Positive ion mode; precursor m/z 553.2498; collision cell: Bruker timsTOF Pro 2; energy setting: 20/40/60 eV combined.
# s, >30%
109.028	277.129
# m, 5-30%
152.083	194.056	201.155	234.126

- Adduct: [2M+H]+
- Identify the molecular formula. C13H16N4O3
- Write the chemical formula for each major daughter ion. 277.129 C13H17N4O3+, 152.083 C7H10N3O+, 109.028 C6H5O2+
- What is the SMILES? c1(C2CCCN(C(=O)c3cocc3C)C2)nnc(N)o1
